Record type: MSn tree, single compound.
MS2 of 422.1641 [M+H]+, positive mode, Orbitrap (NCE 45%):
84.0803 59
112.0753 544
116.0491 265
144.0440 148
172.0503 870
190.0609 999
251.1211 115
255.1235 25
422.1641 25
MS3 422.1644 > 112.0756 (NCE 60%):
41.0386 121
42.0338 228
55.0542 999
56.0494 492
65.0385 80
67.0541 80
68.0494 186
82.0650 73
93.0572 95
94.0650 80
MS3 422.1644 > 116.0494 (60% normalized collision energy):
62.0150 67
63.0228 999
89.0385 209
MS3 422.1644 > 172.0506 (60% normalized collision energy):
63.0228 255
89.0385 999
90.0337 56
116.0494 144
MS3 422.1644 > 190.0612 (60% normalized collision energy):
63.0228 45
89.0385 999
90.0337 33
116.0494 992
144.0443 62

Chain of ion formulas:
C22H24N5O2S+ -(C16H14N4OS)-> C6H10NO+
C22H24N5O2S+ -(C14H18N4O2S)-> C8H6N+
C22H24N5O2S+ -(C13H18N2OS)-> C9H6N3O+
formula	C22H23N5O2S
smiles	c1cc(NC(=O)C2CCN(C(=O)c3cc(-c4ccncc4)n[nH]3)CC2)cc(SC)c1
name	N-[3-(METHYLSULFANYL)PHENYL]-1-[5-(PYRIDIN-4-YL)-1H-PYRAZOLE-3-CARBONYL]PIPERIDINE-4-CARBOXAMIDE
